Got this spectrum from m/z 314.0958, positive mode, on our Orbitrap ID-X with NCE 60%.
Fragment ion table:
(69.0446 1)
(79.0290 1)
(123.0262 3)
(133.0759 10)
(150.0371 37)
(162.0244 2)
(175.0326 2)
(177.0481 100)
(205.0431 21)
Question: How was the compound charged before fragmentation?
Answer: [M+H]+
Question: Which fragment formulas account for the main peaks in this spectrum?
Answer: 205.0431 C10H9N2OS+, 177.0481 C9H9N2S+
Question: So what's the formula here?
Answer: C16H15N3O2S
Question: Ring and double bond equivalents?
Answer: 11
Question: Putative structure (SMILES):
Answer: Cc1cc(C)c2c(N)c(C(=O)Nc3cccc(O)c3)sc2n1
